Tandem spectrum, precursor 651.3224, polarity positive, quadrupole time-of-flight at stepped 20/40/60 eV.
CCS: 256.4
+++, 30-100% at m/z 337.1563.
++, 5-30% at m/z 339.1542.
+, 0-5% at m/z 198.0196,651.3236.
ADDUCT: [2M+Na]+
FORMULA: C15H26N2O3S
SMILES: O=C(NCC1CCS(=O)(=O)C1)N1CCC2(CCCCC2)C1
